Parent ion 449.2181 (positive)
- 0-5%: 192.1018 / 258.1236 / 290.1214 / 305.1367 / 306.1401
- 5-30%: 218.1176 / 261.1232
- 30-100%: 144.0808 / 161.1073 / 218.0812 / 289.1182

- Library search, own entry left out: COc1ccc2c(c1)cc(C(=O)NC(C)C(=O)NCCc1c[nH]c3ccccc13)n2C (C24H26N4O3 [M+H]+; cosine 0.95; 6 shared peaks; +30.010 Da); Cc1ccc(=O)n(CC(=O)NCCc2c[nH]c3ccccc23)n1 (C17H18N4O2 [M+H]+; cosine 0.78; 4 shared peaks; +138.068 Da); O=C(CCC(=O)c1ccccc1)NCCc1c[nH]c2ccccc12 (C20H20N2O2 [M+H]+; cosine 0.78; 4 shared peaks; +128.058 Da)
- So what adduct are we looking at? [M+H]+
- Monoisotopic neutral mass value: 448.2111
- Top-ranked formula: C25H28N4O4
- Write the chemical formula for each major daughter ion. 289.1182 C15H17N2O4+; 261.1232 C14H17N2O3+; 218.0812 C12H12NO3+; 161.1073 C10H13N2+; 144.0808 C10H10N+
- Neutral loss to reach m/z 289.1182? C10H12N2
- Which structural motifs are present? amide; methoxy; benzene ring; indole
- Write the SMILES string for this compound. COc1ccc(OC)c2c1cc(C(=O)NC(C)C(=O)NCCc1c[nH]c3ccccc13)n2C
- Instrument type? Orbitrap ID-X
- Collision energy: NCE 20%
